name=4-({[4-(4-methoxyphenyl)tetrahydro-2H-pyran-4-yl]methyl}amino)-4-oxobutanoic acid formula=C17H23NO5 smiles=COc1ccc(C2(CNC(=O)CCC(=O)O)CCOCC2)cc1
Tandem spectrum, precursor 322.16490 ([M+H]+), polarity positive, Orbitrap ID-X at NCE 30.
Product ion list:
84.08058:7 96.08059:3 97.06460:32 100.03909:58 101.02310:7 114.09114:10 118.04965:10 121.06463:16 145.06453:4 159.08023:79 161.09587:20 166.08611:5 172.08817:4 175.11165:7 184.09665:7 187.11154:100 196.09654:8 205.12209:18 214.10722:8
